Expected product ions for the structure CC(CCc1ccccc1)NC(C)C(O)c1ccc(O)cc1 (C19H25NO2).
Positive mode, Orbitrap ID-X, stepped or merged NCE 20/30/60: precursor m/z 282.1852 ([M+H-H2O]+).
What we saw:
Large, >30%: [91.054 150.092 282.186 105.070]
Medium, 5-30%: [133.065 135.080 56.049 178.123]
